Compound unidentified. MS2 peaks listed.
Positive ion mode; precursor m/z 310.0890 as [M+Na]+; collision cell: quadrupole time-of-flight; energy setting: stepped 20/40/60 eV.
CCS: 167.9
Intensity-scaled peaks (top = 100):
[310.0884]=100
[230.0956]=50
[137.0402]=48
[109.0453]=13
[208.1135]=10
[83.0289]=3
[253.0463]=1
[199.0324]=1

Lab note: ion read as [M+Na]+, so M = 310.0890 - 22.9892 = 287.0998 Da.
Taking C13H18FNO3S from the 28 candidates at 10 ppm (+2.2 ppm error, RDBE 5).
Fragment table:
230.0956 C12H14FNNaO+, loss of CH4O2S
208.1135 C12H15FNO+, loss of CH3NaO2S
137.0402 C8H6FO+, loss of C5H12NNaO2S
109.0453 C7H6F+, loss of C6H12NNaO3S; fluorobenzyl
Substructure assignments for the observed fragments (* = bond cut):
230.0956 *C(C)(C)CNC(=O)c1ccc(C)cc1F
208.1135 *C(C)(C)CNC(=O)c1ccc(C)cc1F
137.0402 *C(=O)c1ccc(C)cc1F
109.0453 *c1ccc(C)cc1F
Result: 2-fluoro-N-(2-methanesulfonyl-2-methylpropyl)-4-methylbenzamide | C13H18FNO3S | Cc1ccc(C(=O)NCC(C)(C)S(C)(=O)=O)c(F)c1
